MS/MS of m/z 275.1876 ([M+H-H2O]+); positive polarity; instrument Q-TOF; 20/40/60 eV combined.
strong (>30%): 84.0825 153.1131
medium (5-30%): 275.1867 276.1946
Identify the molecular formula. C15H24N4O2. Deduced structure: O=C(CC1(O)CCCCC1)N1CCCCC1c1nc[nH]n1.
